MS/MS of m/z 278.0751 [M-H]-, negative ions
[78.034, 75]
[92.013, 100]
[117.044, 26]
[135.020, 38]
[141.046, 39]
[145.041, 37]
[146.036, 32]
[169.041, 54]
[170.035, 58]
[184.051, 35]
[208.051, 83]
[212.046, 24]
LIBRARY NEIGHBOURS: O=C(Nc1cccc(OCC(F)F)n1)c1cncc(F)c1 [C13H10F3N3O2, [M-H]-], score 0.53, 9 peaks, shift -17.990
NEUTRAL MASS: 279.0819
FORMULA: C13H11F2N3O2
GROUPS: amide; pyridine
SMILES: O=C(Nc1cccc(OCC(F)F)n1)c1ccncc1
INSTRUMENT: Bruker timsTOF Pro 2
COLLISION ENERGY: 60 eV
CCS: 160.4
